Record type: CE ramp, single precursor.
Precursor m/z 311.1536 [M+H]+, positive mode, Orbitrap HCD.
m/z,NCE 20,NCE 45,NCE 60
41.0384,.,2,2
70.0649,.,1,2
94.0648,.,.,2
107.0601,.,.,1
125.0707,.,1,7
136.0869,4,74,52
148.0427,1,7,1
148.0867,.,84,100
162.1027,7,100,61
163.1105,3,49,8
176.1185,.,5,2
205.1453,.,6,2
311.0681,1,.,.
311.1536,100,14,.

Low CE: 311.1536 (C14H23N4O2S+) most intense. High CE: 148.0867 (C8H10N3+) most intense.
Peak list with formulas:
163.1105 C9H13N3+, 162.1027 C9H12N3+, 148.0867 C8H10N3+, 136.0869 C7H10N3+
Composition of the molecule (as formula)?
C14H22N4O2S
Q: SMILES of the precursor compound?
Cc1cc(C)nc(N2CC(CN(C)S(=O)(=O)C3CC3)C2)n1
